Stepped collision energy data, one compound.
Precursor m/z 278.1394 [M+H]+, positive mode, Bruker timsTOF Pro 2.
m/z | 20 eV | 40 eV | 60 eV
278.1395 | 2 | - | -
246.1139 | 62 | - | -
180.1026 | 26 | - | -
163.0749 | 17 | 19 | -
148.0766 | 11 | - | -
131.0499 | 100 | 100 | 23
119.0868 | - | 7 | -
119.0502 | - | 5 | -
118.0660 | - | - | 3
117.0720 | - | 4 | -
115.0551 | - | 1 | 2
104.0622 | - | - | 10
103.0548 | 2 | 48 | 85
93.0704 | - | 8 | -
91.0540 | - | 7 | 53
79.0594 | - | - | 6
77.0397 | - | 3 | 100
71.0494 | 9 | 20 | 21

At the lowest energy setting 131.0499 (C9H7O+) is the base peak; at the highest, 77.0397 (C6H5+) is.
1. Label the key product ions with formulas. 246.1139 C14H16NO3+, 180.1026 C10H14NO2+, 163.0749 C10H11O2+, 148.0766 C9H10NO+, 131.0499 C9H7O+, 104.0622 C8H8+, 103.0548 C8H7+, 91.0540 C7H7+
2. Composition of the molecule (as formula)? C15H19NO4
3. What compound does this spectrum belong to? methyl 4-{2-[(oxolan-2-yl)formamido]ethyl}benzoate
4. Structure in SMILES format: COC(=O)c1ccc(CCNC(=O)C2CCCO2)cc1
